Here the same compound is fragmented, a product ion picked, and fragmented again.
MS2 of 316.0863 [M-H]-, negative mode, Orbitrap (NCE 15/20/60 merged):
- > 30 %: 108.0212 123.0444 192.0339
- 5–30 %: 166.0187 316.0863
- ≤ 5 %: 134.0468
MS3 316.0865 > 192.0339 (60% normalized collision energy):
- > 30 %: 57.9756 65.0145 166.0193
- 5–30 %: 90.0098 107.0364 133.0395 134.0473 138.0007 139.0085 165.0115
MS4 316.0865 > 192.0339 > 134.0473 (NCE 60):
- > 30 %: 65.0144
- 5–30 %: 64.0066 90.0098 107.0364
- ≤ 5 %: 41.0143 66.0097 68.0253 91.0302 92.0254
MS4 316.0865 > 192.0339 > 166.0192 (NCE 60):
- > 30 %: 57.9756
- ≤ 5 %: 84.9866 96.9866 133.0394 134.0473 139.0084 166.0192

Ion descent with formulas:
C14H14N5O2S- -(C7H8O2)-> C7H6N5S- -(C2H2S)-> C5H4N5-
C14H14N5O2S- -(C7H8O2)-> C7H6N5S- -(C2H2)-> C5H4N5S-
formula	C14H15N5O2S
class	Organoheterocyclic compounds > Imidazopyrimidines
smiles	COc1ccccc1OCCSc1nc2ncnc(N)c2[nH]1
